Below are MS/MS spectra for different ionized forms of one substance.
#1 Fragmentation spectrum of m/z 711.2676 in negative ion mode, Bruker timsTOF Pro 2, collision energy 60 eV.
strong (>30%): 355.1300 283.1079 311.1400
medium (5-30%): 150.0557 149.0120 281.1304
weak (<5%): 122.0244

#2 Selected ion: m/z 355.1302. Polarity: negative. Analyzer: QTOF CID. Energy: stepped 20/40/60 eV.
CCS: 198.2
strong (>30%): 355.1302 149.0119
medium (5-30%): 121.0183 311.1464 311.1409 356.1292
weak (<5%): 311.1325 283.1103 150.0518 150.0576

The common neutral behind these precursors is 356.1374 from 711.2676 as [2M-H]-; 356.1375 from 355.1302 as [M-H]-.
- Elemental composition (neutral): C19H20N2O5
- Product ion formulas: from the [2M-H]- precursor, 355.1300 C19H19N2O5-, 311.1400 C18H19N2O3-, 283.1079 C16H15N2O3-, 281.1304 C17H17N2O2-, 150.0557 C8H8NO2-
- Library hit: 3-[({[(2,3-dihydro-1,4-benzodioxin-6-yl)carbamoyl]methyl}(methyl)amino)methyl]benzoic acid
- What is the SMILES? O=C(CN(C)Cc1cccc(C(=O)O)c1)Nc1ccc2c(c1)OCCO2
